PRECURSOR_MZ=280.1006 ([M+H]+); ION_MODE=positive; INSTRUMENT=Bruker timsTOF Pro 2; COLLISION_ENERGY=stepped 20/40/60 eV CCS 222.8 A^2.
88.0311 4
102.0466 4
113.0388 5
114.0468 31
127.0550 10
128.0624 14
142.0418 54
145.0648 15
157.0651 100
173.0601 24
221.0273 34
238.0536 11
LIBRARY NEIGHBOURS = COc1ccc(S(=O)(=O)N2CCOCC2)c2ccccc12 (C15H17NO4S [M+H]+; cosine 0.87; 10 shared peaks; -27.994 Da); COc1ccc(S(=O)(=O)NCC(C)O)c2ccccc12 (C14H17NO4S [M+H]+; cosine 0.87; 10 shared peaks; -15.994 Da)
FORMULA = C14H17NO3S
FRAGMENTS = 238.0536 C11H12NO3S+; 221.0273 C11H9O3S+; 157.0651 C11H9O+; 145.0648 C10H9O+; 142.0418 C10H6O+; 128.0624 C10H8+; 127.0550 C10H7+; 114.0468 C9H6+
NEUTRAL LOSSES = C3H6 (propene) to 238.0536
SMILES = COc1ccc2cc(S(=O)(=O)NC(C)C)ccc2c1
NAME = 6-methoxy-N-(propan-2-yl)naphthalene-2-sulfonamide
